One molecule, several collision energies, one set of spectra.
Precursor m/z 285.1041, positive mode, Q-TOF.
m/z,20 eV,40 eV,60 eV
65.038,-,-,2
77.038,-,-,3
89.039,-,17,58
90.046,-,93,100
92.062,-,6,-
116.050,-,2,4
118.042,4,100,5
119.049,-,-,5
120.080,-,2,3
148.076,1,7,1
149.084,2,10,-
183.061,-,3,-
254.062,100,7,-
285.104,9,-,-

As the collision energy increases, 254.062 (C15H9FNO2+) gives way to 90.046 (C7H6+) as the dominant ion.
- How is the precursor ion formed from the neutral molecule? [M+H]+
- Peak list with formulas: 254.062 C15H9FNO2+; 149.084 C9H11NO+; 118.042 C8H6O+; 90.046 C7H6+; 89.039 C7H5+
- Elemental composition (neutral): C16H13FN2O2
- Molecular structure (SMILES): CNC(=O)c1cccc(COc2cccc(F)c2C#N)c1
- Any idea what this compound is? 3-[(2-cyano-3-fluorophenoxy)methyl]-N-methylbenzamide
